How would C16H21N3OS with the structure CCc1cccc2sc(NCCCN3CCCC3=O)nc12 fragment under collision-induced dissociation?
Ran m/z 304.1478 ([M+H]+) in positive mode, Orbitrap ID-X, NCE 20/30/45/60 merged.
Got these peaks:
```text
69.0332 5
70.0648 18
84.0807 5
98.0597 93
98.0963 31
126.0910 88
126.1274 3
258.1061 2
286.1375 25
304.1475 100
```
